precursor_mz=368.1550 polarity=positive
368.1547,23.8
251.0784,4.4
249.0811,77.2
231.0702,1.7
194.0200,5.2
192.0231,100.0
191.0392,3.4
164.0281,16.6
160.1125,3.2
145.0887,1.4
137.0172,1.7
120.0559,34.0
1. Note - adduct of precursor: [M+H]+
2. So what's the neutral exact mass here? 367.1467
3. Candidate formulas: C13H26ClF4N3S (+1.4 ppm), C19H21N5OS (+2.8 ppm), C10H20F2N9O2P (+8.6 ppm), C13H26FN5O2S2 (-9.5 ppm); 73 CHNOPSFCl formulas within 10 ppm
4. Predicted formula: C19H21N5OS
5. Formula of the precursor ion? C19H22N5OS+
6. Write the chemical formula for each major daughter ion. 249.0811 C11H13N4OS+, 192.0231 C8H6N3OS+, 164.0281 C7H6N3S+
7. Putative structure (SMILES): CC(CNC(=O)c1csc(-c2cnn(C)c2)n1)N1CCc2ccccc21
8. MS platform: Bruker timsTOF Pro 2
9. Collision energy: 20/40/60 eV combined
10. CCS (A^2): 194.3
